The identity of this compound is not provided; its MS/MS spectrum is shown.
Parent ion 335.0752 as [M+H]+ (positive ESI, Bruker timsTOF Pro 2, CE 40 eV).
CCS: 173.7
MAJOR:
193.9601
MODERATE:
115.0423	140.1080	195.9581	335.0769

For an [M+H]+ ion, the uncharged species has mass 335.0752 - 1.0073 = 334.0679 Da.
Allowing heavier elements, C16H19BrN2O fits at -0.5 ppm (RDBE 8).
Product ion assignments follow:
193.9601 C8H5BrN+, loss of C8H15NO
140.1080 C8H14NO+, loss of C8H6BrN
115.0423 C8H5N+, loss of C8H15BrNO
Possible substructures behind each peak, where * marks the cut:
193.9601 *Cc1ccc(C#N)cc1Br
140.1080 *N1CCC(C2CCOC2)C1
115.0423 *Cc1ccc(C#N)cc1*
Verdict: 3-bromo-4-{[3-(oxolan-3-yl)pyrrolidin-1-yl]methyl}benzonitrile, formula C16H19BrN2O, SMILES N#Cc1ccc(CN2CCC(C3CCOC3)C2)c(Br)c1.
